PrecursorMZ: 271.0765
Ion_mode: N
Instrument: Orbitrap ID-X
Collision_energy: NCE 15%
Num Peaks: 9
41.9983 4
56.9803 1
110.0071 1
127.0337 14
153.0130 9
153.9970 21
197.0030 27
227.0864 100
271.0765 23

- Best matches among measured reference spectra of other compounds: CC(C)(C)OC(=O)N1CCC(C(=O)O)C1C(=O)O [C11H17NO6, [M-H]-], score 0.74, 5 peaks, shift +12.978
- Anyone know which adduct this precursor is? [M-H]-
- What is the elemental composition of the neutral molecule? C11H16N2O4S
- Losses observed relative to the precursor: CO2 (carbon dioxide) to 227.0864
- SMILES: CC(C)(C)OC(=O)NCCc1nc(C(=O)O)cs1
